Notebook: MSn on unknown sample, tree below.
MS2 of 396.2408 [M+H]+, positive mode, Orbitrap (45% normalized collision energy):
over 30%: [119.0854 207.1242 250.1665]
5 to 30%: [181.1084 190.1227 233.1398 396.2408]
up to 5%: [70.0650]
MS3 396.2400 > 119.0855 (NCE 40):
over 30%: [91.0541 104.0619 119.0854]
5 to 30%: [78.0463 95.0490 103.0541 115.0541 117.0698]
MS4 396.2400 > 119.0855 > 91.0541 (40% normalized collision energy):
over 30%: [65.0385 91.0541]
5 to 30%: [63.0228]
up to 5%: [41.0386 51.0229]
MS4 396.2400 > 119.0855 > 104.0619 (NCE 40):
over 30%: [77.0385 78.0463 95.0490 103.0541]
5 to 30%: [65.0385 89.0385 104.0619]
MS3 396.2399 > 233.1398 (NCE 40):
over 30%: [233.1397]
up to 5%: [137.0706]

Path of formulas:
C22H30N5O2+ -(C13H19N5O2)-> C9H11+ -(C2H4)-> C7H7+
C22H30N5O2+ -(C13H19N5O2)-> C9H11+ -(CH3)-> C8H8+
C22H30N5O2+ -(C10H13NO)-> C12H17N4O+
formula: C22H29N5O2
smiles: CCc1cccc(CC(=O)N2CCN(c3cc(N4CCOCC4)ncn3)CC2)c1
name: 2-(3-ethylphenyl)-1-{4-[6-(morpholin-4-yl)pyrimidin-4-yl]piperazin-1-yl}ethan-1-one
